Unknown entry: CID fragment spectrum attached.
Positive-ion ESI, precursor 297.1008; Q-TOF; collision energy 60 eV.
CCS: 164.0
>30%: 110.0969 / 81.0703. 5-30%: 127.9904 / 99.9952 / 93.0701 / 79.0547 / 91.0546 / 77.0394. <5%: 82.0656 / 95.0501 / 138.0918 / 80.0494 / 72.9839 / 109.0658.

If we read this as [M+H]+, the neutral should be 297.1008 - 1.0073 = 296.0935 Da.
Accurate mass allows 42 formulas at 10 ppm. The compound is C14H17ClN2O3 (+2.5 ppm, 7 rings plus double bonds).
Fragment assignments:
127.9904 C5H3ClNO+, loss of C9H15NO2
110.0969 C7H12N+, loss of C7H6ClNO3
99.9952 C4H3ClN+, loss of C10H15NO3
93.0701 C7H9+, loss of C7H9ClN2O3
91.0546 C7H7+, loss of C7H11ClN2O3
82.0656 C5H8N+, loss of C9H10ClNO3
81.0703 C6H9+, loss of C8H9ClN2O3
79.0547 C6H7+, loss of C8H11ClN2O3
77.0394 C6H5+, loss of C8H13ClN2O3
Substructure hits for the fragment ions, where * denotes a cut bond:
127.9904 *C(=O)c1cc(Cl)c[nH]1
110.0969 *N1CC2CCCC2(*)C1
99.9952 *c1cc(Cl)c[nH]1
Everything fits methyl 2-(4-chloro-1H-pyrrole-2-carbonyl)-octahydrocyclopenta[c]pyrrole-3a-carboxylate, C14H17ClN2O3, SMILES COC(=O)C12CCCC1CN(C(=O)c1cc(Cl)c[nH]1)C2.
